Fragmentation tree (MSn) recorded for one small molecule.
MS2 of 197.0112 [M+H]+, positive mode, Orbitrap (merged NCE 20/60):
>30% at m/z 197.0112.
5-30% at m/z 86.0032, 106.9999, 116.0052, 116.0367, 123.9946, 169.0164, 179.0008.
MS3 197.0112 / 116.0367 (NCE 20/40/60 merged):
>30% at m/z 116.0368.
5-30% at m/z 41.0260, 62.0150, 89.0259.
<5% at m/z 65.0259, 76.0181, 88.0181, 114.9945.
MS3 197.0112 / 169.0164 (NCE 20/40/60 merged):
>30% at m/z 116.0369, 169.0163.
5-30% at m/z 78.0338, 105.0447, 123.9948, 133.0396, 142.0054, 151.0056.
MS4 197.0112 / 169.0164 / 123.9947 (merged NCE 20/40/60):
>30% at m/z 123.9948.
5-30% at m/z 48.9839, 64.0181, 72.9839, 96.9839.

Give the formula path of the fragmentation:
C8H6ClN2O2+, minus CH2ClO2 gives C7H4N2+
C8H6ClN2O2+, minus CO gives C7H6ClN2O+, minus CH3NO gives C6H3ClN+
FORMULA: C8H5ClN2O2
SMILES: O=C(O)c1cc2c(Cl)cccn2n1
